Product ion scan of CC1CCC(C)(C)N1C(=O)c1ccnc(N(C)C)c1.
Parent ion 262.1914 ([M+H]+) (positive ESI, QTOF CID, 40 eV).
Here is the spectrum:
mz,intensity,formula
122.085,27,C7H10N2+
123.056,11,
123.092,14,C7H11N2+
136.100,8,C8H12N2+
164.083,14,C8H10N3O+
166.099,100,C8H12N3O+
262.192,58,C15H24N3O+
